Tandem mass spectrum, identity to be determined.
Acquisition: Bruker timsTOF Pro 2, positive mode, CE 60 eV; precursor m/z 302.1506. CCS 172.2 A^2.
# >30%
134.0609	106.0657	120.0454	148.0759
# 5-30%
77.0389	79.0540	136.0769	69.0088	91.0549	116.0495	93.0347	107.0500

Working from [M+H]+: M = 302.1506 - 1.0073 = 301.1433 Da.
Entry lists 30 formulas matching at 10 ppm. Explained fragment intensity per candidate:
C9H19N9OS 0.0 ppm, 100%
C16H19N3O3 +2.3 ppm, 100%
C10H20N7O2P +5.7 ppm, 100%
C9H16FN9O2 +7.4 ppm, 100%
Tied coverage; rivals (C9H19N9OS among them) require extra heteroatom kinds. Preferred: C16H19N3O3, +2.3 ppm, RDBE 9.
Major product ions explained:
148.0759 C9H10NO+, loss of C7H10N2O2
134.0609 C8H8NO+, loss of C8H12N2O2
120.0454 C7H6NO+, loss of C9H14N2O2
106.0657 C7H8N+, loss of C9H12N2O3
77.0389 C6H5+, loss of C10H15N3O3; phenyl
For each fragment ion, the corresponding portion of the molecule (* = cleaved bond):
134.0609 *N1CCOc2ccccc21
77.0389 *c1ccccc1*
Result: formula C16H19N3O3, SMILES CC(C)c1noc(CCC(=O)N2CCOc3ccccc32)n1
